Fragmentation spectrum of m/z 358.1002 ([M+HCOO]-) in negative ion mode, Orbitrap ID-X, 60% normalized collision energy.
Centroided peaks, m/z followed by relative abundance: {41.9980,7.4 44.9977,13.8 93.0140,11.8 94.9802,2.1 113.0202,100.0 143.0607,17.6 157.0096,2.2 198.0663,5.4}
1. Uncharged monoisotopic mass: 313.1027
2. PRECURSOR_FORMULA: C18H14F2N3O3-
3. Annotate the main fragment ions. 198.0663 C11H8N3O-; 143.0607 C9H7N2-; 113.0202 C6H3F2-; 93.0140 C6H2F-; 41.9980 CNO-
4. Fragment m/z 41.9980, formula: CNO-
5. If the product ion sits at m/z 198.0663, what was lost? C7H6F2O2
6. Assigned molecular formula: C17H13F2N3O
7. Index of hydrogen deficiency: 12
8. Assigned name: 3,4-DIFLUORO-N-{[4-(1H-IMIDAZOL-1-YL)PHENYL]METHYL}BENZAMIDE
9. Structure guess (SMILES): O=C(NCc1ccc(-n2ccnc2)cc1)c1ccc(F)c(F)c1
